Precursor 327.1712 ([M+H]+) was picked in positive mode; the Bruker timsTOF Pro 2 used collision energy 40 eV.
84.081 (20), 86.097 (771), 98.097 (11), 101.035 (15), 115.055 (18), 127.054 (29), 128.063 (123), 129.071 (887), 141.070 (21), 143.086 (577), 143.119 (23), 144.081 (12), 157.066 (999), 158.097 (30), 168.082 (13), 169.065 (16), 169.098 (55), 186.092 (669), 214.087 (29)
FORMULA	C19H22N2O3
FRAGMENTS	186.092 C12H12NO+; 157.066 C11H9O+; 143.086 C11H11+; 129.071 C10H9+; 86.097 C5H12N+
SMILES	O=C(CN1C(=O)CC2(CCc3ccccc32)C1=O)N1CCCCC1
